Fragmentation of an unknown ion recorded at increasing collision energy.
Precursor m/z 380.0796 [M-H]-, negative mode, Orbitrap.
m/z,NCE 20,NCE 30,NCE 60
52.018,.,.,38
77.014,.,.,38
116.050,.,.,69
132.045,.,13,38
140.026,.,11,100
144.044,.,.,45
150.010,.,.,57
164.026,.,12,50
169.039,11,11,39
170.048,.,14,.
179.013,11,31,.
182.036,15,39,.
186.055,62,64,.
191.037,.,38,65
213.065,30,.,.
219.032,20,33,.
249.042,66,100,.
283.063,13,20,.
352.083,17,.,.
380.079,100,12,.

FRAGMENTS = 352.083 C19H15ClN3O2-, 283.063 C16H12ClN2O-, 249.042 C12H10ClN2O2-, 219.032 C11H8ClN2O-, 213.065 C12H9N2O2-, 191.037 C10H8ClN2-, 186.055 C11H8NO2-, 150.010 C8H5ClN-
FORMULA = C20H16ClN3O3
SMILES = CC(=O)C1=NN(c2cccc(Cl)c2C)C2C(=O)N(c3ccccc3)C(=O)C12
